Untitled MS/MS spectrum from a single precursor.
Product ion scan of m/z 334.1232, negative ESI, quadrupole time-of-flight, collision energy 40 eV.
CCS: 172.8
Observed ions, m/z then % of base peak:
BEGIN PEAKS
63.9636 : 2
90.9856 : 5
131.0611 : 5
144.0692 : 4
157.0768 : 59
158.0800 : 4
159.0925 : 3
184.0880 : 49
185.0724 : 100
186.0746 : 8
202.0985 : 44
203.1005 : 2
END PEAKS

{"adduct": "[M-H]-", "formula": "C16H21N3O3S", "smiles": "Cc1cccc2[nH]c(CCC(=O)NCC3CCCS3(=O)=O)nc12", "name": "N-[(1,1-dioxo-1lambda6-thiolan-2-yl)methyl]-3-(4-methyl-1H-1,3-benzodiazol-2-yl)propanamide"}
